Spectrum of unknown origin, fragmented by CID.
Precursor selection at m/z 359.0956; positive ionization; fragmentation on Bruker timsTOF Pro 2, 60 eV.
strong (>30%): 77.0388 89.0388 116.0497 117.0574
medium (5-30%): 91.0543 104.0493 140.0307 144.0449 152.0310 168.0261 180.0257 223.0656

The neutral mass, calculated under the [M+H]+ assumption, is 359.0956 - 1.0073 = 358.0883 Da.
Considering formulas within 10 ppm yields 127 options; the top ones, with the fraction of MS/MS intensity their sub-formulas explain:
C12H18N6O3S2 +0.4 ppm, 100%
C12H10N10O4 -0.9 ppm, 100%
C17H12F2N4O3 +1.6 ppm, 100%
C11H14N6O8 +2.8 ppm, 100%
C17H12F2N4O3 or C12H10N10O4? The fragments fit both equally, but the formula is C17H12F2N4O3 (+1.6 ppm, RDBE 13).
MS2 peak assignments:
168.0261 C8H4F2NO+, loss of C9H9N3O2
140.0307 C7H4F2N+, loss of C10H9N3O3
77.0388 C6H5+, loss of C11H8F2N4O3; phenyl
Here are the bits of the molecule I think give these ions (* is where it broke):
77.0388 *c1ccccc1
The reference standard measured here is methyl 2,4-difluoro-5-(1-phenyl-1H-1,2,3-triazole-4-amido)benzoate, C17H12F2N4O3, c1c(F)c(NC(=O)c2cn(-c3ccccc3)nn2)cc(C(=O)OC)c1F.
